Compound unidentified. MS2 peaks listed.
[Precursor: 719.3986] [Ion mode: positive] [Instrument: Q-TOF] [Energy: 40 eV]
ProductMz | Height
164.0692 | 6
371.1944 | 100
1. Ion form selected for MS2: [2M+Na]+
2. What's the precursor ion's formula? C38H56N4NaO8+
3. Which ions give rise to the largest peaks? 371.1944 C19H28N2NaO4+, 164.0692 C7H11NNaO2+
4. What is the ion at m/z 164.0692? C7H11NNaO2+
5. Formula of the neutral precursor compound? C19H28N2O4
6. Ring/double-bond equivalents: 7
7. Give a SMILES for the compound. O=C(N(C)Cc1cc(C)c(OC)c(C)c1)C1(O)CCCN(C(C)=O)C1
